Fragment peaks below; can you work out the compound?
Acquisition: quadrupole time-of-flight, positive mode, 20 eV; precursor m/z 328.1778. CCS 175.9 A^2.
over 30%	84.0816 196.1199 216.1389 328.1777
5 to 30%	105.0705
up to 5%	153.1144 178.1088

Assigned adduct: [M+H]+. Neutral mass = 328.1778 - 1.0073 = 327.1705 Da.
Taking C17H21N5O2 from the 29 candidates at 10 ppm (+3.1 ppm error, RDBE 10).
Interpretation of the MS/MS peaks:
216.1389 C14H18NO+, loss of C3H4N4O
196.1199 C8H14N5O+, loss of C9H8O
105.0705 C8H9+, loss of C9H13N5O2
84.0816 C5H10N+, loss of C12H12N4O2; tetrahydropyridinium (piperidine type)
Hit: 1-{1-[2-(2-methylphenyl)acetyl]piperidin-3-yl}-1H-1,2,4-triazole-3-carboxamide, C17H21N5O2, C1(n2cnc(C(N)=O)n2)CCCN(C(=O)Cc2ccccc2C)C1
